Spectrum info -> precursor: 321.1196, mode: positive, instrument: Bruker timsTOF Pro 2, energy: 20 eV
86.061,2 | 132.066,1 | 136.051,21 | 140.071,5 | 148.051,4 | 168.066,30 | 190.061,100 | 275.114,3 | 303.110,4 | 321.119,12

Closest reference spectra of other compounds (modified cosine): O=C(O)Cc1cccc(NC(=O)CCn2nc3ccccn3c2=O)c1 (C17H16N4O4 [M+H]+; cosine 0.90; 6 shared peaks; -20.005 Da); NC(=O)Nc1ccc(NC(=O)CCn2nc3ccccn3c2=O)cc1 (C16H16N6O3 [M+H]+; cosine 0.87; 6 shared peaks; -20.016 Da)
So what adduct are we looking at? [M+H]+
Neutral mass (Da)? 320.1121
Candidate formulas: C14H16N4O5 (+0.8 ppm), C11H20ClF3N2O3 (+2.7 ppm), C8H18F2N4O7 (-6.3 ppm), C11H20N4O5S (-9.7 ppm); 62 CHNOPSFCl formulas within 10 ppm
Molecular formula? C14H16N4O5
Which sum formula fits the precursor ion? C14H17N4O5+
Structure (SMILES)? O=C(O)C1COCCN1C(=O)CCn1nc2ccccn2c1=O
